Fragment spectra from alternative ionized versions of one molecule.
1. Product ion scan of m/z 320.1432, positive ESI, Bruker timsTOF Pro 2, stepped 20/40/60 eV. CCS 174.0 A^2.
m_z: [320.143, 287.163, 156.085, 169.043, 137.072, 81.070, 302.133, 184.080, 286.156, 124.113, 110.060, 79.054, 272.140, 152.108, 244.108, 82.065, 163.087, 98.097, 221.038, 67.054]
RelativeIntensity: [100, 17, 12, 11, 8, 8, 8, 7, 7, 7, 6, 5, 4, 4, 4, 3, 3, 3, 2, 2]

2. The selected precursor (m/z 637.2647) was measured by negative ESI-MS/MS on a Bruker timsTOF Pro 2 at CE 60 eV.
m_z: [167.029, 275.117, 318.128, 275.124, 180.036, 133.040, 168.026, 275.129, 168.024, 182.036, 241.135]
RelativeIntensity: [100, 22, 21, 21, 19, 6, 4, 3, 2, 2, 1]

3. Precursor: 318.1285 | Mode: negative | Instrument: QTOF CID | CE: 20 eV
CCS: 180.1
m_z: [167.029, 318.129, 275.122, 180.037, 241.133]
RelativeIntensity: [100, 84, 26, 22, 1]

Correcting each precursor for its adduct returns 319.1359 from 320.1432 as [M+H]+, 319.1360 from 637.2647 as [2M-H]-, 319.1358 from 318.1285 as [M-H]-.
Based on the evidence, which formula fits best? C16H21N3O2S. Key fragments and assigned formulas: from the [M+H]+ precursor, 302.133 C16H20N3OS+; 169.043 C7H9N2OS+; 156.085 C8H14NS+; 137.072 C7H9N2O+; 81.070 C6H9+. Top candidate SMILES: c1c(O)nc(SC2CC3CCCCC3NC2=O)nc1C1CC1.
